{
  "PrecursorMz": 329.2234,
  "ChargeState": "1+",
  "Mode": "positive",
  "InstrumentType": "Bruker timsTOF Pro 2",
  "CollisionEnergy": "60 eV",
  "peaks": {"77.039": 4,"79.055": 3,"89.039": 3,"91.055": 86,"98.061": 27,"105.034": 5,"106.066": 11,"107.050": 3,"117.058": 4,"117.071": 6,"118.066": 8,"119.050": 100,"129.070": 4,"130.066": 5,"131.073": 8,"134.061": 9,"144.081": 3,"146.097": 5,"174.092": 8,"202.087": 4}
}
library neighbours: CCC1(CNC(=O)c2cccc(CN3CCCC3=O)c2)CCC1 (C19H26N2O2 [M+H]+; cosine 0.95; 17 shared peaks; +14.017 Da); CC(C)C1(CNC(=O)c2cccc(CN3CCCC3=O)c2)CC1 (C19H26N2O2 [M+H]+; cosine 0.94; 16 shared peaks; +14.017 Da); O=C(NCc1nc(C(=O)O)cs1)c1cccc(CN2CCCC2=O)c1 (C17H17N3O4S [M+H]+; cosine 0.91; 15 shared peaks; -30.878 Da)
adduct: [M+H]+
formula: C20H28N2O2
fragments: 174.092 C11H12NO+; 134.061 C8H8NO+; 131.073 C9H9N+; 119.050 C8H7O+; 118.066 C8H8N+; 106.066 C7H8N+; 98.061 C5H8NO+; 91.055 C7H7+
smiles: CCCC1(CNC(=O)c2cccc(CN3CCCC3=O)c2)CCC1
name: 3-[(2-oxopyrrolidin-1-yl)methyl]-N-[(1-propylcyclobutyl)methyl]benzamide
